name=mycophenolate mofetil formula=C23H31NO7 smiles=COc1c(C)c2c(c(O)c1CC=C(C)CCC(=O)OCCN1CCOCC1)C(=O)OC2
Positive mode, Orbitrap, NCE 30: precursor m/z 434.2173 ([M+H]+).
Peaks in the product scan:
114.0909,1.00(C6H12NO+) 285.1124,0.07(C17H17O4+) 195.0650,0.04(C10H11O4+) 132.1015,0.04(C6H14NO2+) 207.0651,0.04(C11H11O4+) 434.2179,0.02(C23H32NO7+)
